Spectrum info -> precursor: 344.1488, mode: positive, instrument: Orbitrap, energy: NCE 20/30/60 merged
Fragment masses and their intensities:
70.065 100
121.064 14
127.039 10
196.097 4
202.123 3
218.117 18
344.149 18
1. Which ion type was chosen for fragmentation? [M+H]+
2. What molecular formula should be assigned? C19H21NO5
3. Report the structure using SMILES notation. c1ccc(CC(=O)N2CCC(Oc3cc(C)oc(=O)c3)C2)cc1OC
